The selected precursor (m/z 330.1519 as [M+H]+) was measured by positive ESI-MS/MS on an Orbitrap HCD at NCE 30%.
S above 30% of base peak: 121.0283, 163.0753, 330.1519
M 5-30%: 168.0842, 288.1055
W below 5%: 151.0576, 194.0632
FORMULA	C19H23NO2S
FRAGMENTS	288.1055 C16H18NO2S+, 194.0632 C10H12NOS+, 168.0842 C9H14NS+, 163.0753 C10H11O2+, 121.0283 C7H5O2+
GROUPS	amide, benzene ring, piperidine, thiophene
SMILES	CC(C)Oc1ccc(C(=O)N2CCC(c3ccsc3)CC2)cc1
